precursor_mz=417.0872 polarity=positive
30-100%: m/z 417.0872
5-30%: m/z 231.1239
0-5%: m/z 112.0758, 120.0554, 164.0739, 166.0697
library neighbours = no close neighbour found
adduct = [M+H]+
formula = C20H18Cl2N4O2
fragments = 231.1239 C12H15N4O+
groups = amide; benzene ring; pyridine; piperidine; aryl chloride
smiles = O=C(Cc1ccc(Cl)c(Cl)c1)N1CCC(c2nc(-c3ccccn3)no2)CC1
instrument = Orbitrap ID-X
collision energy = NCE 20
